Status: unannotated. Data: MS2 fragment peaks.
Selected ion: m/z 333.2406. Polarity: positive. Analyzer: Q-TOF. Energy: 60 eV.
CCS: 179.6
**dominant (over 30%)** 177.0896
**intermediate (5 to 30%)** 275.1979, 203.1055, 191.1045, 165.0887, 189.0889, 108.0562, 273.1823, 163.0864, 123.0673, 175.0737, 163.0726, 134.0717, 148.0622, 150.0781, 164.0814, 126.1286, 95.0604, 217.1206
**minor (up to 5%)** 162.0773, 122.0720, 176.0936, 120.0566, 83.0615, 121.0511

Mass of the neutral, [M+H]+ basis: 333.2406 - 1.0073 = 332.2333 Da
14 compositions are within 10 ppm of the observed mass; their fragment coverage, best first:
C17H28N6O +2.6 ppm, 62%
C19H31F3O +1.9 ppm, 43%
C16H32N2O5 +6.6 ppm, 33%
C14H29FN6O2 -0.8 ppm, 3%
The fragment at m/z 123.0673 argues against C19H31F3O, since only C17H28N6O gives a fit, namely C5H7N4+.
In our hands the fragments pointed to C17H28N6O: +2.6 ppm, RDBE 7.
So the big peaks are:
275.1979 C14H23N6+, loss of C3H6O
273.1823 C14H21N6+, loss of C3H8O
203.1055 C9H11N6+, loss of C8H18O
191.1045 C8H11N6+, loss of C9H18O
189.0889 C8H9N6+, loss of C9H20O
177.0896 C7H9N6+, loss of C10H20O
108.0562 C5H6N3+, loss of C12H23N3O
Substructure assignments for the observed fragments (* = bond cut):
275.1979 *n1c(-c2ccnn2C)nnc1N1CCCC(C)(C)CC1
273.1823 *n1c(-c2ccnn2C)nnc1N1CCCC(C)(C)CC1
The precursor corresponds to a C17H28N6O species with structure COCCn1c(-c2ccnn2C)nnc1N1CCCC(C)(C)CC1.
Exact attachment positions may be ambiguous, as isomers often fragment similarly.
